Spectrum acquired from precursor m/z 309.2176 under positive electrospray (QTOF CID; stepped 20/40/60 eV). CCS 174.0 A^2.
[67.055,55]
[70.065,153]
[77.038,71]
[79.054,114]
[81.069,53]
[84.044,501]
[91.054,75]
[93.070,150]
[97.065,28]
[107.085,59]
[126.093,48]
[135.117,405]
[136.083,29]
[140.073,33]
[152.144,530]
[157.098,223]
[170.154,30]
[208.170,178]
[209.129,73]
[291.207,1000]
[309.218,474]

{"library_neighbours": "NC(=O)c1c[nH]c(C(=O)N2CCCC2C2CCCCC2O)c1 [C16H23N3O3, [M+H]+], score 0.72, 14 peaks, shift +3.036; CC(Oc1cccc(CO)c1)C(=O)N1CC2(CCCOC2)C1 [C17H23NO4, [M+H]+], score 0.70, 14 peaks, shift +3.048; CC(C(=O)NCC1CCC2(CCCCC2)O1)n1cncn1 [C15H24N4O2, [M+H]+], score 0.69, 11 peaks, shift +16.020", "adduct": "[M+H]+", "neutral_mass": "308.2100", "candidate_formulas": "C17H28N2O3 (+1.1 ppm), C10H28N8OS (-1.2 ppm), C12H29ClN6O (+3.8 ppm), C15H27F3N2O (+9.0 ppm), C13H24N8O (+9.8 ppm); 15 CHNOPSFCl formulas within 10 ppm", "formula": "C17H28N2O3", "precursor_ion": "C17H29N2O3+", "rdbe": "5", "smiles": "CC(C(=O)N1CCCC1C1CCCCC1O)C1CCC(=O)N1"}
